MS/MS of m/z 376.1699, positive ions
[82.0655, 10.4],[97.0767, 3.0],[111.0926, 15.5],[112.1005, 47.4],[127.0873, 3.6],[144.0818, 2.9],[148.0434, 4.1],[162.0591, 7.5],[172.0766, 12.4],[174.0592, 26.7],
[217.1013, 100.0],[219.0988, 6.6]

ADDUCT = [M+H]+
FORMULA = C19H25N3O3S
FRAGMENTS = 174.0592 C7H12NO2S+; 112.1005 C6H12N2+; 111.0926 C6H11N2+
RDBE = 9
SMILES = Cc1ccc(-c2cc(CN3CCCN(S(=O)(=O)C4CC4)CC3)on2)cc1
INSTRUMENT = Bruker timsTOF Pro 2
COLLISION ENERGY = 40 eV
CCS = 194.0
